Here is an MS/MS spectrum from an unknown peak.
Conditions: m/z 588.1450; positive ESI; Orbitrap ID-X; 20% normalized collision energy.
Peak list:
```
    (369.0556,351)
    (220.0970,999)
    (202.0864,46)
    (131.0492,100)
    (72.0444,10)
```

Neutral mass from [M+H]+: 588.1450 - 1.0073 = 587.1377 Da.
Even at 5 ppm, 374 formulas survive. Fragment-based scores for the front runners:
C20H26N7O12P 0.0 ppm, 100%
C25H20F3N7O7 +0.2 ppm, 100%
C32H27Cl2N3O4 -0.2 ppm, 100%
Equal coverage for C32H27Cl2N3O4 and C20H26N7O12P in the MS/MS; the formula we report is C32H27Cl2N3O4 (-0.2 ppm, RDBE 20).
The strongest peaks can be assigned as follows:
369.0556 C20H15Cl2N2O+, loss of C12H13NO3
220.0970 C12H14NO3+, loss of C20H14Cl2N2O
202.0864 C12H12NO2+, loss of C20H16Cl2N2O2
131.0492 C9H7O+, loss of C23H21Cl2N3O3
Best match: COc1ccc2cc(-c3cc(-c4cc(Cl)cc(Cl)c4)nn3C(C)c3ccc(C(=O)NCCC(=O)O)cc3)ccc2c1 [C32H27Cl2N3O4]
Superclass/class: Pyrazoles
